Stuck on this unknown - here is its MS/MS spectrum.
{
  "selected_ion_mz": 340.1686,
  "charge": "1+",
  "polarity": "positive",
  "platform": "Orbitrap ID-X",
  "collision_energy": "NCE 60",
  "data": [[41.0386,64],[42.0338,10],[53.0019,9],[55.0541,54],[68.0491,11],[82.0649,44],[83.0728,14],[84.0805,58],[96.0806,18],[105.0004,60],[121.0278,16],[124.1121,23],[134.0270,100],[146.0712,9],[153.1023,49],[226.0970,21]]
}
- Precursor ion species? [M+H]+
- Neutral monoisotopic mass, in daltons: 339.1617
- Exercise: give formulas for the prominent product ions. 134.0270 C4H8NO2S+; 105.0004 C3H5O2S+; 41.0386 C3H5+
- Which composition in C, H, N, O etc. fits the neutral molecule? C16H25N3O3S
- Molecular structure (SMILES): CC(C)(C)c1ccc(OCC2CCN(S(=O)(=O)C3CC3)C2)nn1
